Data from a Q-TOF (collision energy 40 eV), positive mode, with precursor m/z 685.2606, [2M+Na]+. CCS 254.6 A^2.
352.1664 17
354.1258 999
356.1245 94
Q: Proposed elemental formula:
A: C17H21N3O2S
Q: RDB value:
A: 9
